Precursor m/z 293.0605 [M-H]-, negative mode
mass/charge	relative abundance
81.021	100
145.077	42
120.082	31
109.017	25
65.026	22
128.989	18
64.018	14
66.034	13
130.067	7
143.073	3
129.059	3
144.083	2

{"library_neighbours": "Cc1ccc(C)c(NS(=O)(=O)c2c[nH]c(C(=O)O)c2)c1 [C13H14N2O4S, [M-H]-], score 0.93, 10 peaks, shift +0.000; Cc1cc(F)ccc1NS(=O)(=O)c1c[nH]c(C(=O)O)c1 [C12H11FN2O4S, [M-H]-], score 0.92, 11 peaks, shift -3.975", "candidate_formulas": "C13H14N2O4S (+1.2 ppm), C5H14Cl2F2N8 (-3.0 ppm), C10H12F6O3 (-4.4 ppm), C15H15ClO4 (+6.4 ppm), C7H16F2N2O6S (-6.6 ppm); 58 CHNOPSFCl formulas within 10 ppm", "formula": "C13H14N2O4S", "precursor_ion": "C13H13N2O4S-", "fragments": "128.989 C4H3NO2S-, 120.082 C8H10N-, 109.017 C5H3NO2-", "groups": "carboxylic acid, aniline nitrogen, sulfonamide, benzene ring", "smiles": "C(=O)(O)c1cc(S(=O)(=O)Nc2cccc(C)c2C)c[nH]1", "instrument": "Bruker timsTOF Pro 2", "collision_energy": "60 eV", "ccs": "160.6"}
